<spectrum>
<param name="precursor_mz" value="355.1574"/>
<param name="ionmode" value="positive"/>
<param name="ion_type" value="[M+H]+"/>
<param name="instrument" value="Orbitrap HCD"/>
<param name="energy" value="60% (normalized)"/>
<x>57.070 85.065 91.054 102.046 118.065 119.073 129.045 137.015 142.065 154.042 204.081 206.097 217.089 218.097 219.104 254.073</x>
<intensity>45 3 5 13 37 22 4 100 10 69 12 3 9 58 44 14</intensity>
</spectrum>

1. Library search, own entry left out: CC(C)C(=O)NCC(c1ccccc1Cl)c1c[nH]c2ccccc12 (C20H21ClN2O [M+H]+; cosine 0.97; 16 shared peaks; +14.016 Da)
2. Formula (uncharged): C21H23ClN2O
3. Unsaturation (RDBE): 11
4. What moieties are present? amide, benzene ring, indole, aryl chloride
5. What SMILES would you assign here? CC(C)CC(=O)NCC(c1ccccc1Cl)c1c[nH]c2ccccc12
